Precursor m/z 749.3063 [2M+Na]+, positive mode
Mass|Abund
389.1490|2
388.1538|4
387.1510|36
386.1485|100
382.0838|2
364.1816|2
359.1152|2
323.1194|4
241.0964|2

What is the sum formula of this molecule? C21H21N3O3. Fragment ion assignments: 386.1485 C21H21N3NaO3+. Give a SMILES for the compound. COc1ccccc1N1CC(C(=O)NCc2cc3ccccc3[nH]2)CC1=O. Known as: N-[(1H-indol-2-yl)methyl]-1-(2-methoxyphenyl)-5-oxopyrrolidine-3-carboxamide. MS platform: Bruker timsTOF Pro 2. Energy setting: stepped 20/40/60 eV. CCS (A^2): 258.4.
